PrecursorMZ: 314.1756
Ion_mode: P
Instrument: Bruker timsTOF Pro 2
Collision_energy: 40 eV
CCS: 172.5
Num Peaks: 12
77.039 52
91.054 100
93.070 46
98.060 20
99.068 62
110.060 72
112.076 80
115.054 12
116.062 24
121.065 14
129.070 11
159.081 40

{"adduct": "[M+H]+", "neutral_mass": "313.1678", "precursor_ion": "C19H24NO3+", "fragments": "159.081 C11H11O+; 116.062 C9H8+; 112.076 C6H10NO+; 110.060 C6H8NO+; 99.068 C5H9NO+; 93.070 C7H9+; 91.054 C7H7+; 77.039 C6H5+", "diagnostic_ions": "91.054 = benzyl/tropylium, 77.039 = phenyl", "formula": "C19H23NO3", "rdbe": "9", "groups": "amide, benzene ring, alkyne", "smiles": "C1CC2(CCO1)CC2C(=O)NCCc1ccc(OCC#C)cc1"}
